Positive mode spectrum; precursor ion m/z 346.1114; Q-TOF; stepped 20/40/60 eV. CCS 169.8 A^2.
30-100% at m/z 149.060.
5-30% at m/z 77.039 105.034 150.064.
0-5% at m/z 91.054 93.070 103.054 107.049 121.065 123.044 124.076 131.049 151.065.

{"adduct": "[M+H]+", "neutral_mass": "345.1035", "formula": "C18H19NO4S", "diagnostic_ions": "91.054 = benzyl/tropylium, 77.039 = phenyl", "smiles": "COc1ccccc1NC(=O)CSCc1cccc2c1OCCO2"}
